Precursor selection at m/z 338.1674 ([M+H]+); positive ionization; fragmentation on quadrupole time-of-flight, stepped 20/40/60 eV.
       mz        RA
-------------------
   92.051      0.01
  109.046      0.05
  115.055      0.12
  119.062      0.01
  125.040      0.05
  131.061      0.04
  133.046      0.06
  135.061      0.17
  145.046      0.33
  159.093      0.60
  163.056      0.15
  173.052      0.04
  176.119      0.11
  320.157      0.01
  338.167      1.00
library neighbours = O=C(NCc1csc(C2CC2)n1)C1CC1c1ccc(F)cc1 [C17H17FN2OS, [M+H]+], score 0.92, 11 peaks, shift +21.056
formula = C20H20FN3O
precursor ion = C20H21FN3O+
fragments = 163.056 C10H8FO+; 145.046 C10H6F+; 135.061 C9H8F+
smiles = O=C(NCCCc1nc2ccccc2[nH]1)C1CC1c1ccc(F)cc1
